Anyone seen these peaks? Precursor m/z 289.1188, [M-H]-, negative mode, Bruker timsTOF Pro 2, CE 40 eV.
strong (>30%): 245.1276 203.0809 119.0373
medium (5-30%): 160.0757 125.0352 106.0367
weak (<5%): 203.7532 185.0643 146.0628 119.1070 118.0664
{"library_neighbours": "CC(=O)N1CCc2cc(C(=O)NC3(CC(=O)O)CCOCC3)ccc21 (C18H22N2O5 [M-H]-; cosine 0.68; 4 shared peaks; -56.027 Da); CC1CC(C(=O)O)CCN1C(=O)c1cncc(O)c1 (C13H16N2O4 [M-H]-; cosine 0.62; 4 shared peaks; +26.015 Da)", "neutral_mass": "290.1267", "candidate_formulas": "C11H22F3O3P (+0.7 ppm), C9H19N6O3P (+1.6 ppm), C15H18N2O4 (-2.0 ppm), C10H18F4N2O3 (+2.5 ppm), C7H20ClFN6O3 (-3.0 ppm); 29 CHNOPSFCl formulas within 10 ppm", "formula": "C15H18N2O4", "fragments": "245.1276 C14H17N2O2-, 203.0809 C11H11N2O2-, 160.0757 C10H10NO-, 125.0352 C5H5N2O2-, 119.0373 C7H5NO-", "groups": "carboxylic acid, amide, lactam, benzene ring", "smiles": "CC(C)N1CCC(NC(=O)c2ccc(C(=O)O)cc2)C1=O", "name": "4-{[2-oxo-1-(propan-2-yl)pyrrolidin-3-yl]carbamoyl}benzoic acid"}
